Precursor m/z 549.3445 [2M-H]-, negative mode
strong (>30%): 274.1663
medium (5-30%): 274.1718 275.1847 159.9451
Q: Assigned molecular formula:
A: C14H21N5O
Q: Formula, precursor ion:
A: C28H41N10O2-
Q: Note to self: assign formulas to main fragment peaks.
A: 274.1663 C14H20N5O-
Q: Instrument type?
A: Bruker timsTOF Pro 2
Q: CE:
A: 20 eV
Q: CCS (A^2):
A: 245.3
